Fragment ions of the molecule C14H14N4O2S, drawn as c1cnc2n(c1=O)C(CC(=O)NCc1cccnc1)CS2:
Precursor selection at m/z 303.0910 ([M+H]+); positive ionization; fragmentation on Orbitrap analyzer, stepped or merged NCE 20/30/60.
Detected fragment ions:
strong (>30%): 92.0495 [C6H6N+] 108.0444 175.0867 [C10H11N2O+] 195.0223 [C8H7N2O2S+] 303.0911 [C14H15N4O2S+]
medium (5-30%): 65.0385 68.0130 [C3H2NO+] 80.0494 [C5H6N+] 167.0275 [C7H7N2OS+]
weak (<5%): 93.0573 [C6H7N+] 107.0604 [C6H7N2+] 109.0760 [C6H9N2+]
